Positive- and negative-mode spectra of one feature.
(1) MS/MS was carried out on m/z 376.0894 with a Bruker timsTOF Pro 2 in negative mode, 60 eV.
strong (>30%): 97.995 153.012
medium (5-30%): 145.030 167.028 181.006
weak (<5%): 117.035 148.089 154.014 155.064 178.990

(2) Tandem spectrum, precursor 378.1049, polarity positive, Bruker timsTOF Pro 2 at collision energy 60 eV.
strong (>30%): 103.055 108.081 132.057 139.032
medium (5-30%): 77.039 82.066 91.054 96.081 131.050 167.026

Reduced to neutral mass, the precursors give 377.0967 from 376.0894 as [M-H]-; 377.0976 from 378.1049 as [M+H]+.
Formula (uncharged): C18H20ClN3O2S. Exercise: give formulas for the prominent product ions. from the [M+H]+ precursor, 139.032 C8H8Cl+; 103.055 C8H7+; 91.054 C7H7+; 82.066 C5H8N+; 77.039 C6H5+. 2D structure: O=C(Nc1ncc(C2CCNCC2)s1)C1COc2ccc(Cl)cc2C1.
